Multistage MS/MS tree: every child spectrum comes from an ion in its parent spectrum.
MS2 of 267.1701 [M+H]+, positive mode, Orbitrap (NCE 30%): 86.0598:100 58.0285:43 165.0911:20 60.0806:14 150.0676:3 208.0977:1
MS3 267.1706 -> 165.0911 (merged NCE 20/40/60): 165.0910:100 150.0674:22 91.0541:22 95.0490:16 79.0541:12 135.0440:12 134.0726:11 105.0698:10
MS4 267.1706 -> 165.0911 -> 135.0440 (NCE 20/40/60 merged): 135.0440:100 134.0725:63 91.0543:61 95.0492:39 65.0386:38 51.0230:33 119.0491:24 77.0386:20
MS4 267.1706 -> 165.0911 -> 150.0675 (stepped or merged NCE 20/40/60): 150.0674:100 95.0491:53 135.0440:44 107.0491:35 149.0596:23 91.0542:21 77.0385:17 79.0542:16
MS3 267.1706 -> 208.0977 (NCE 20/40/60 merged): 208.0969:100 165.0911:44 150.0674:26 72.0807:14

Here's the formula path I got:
C14H23N2O3+ -(C4H10N2O)-> C10H13O2+ -(C2H6)-> C8H7O2+
C14H23N2O3+ -(C4H10N2O)-> C10H13O2+ -(CH3)-> C9H10O2+
C14H23N2O3+ -(C3H9N)-> C11H14NO3+
Question: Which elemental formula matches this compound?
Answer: C14H22N2O3
Question: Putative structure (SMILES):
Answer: CCN(C)C(=O)NCCc1ccc(OC)c(OC)c1
